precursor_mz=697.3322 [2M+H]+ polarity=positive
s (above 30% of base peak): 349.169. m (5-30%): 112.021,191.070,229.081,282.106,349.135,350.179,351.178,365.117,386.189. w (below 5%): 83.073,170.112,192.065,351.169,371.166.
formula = C17H24N4O2S
rdbe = 8
groups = sulfonamide; benzene ring; piperidine
name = 4-(4-methyl-4H-1,2,4-triazol-3-yl)-1-[3-(propan-2-yl)benzenesulfonyl]piperidine
smiles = c1c(C(C)C)cccc1S(=O)(=O)N1CCC(c2nncn2C)CC1
instrument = Bruker timsTOF Pro 2
collision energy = 60 eV
ccs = 257.2
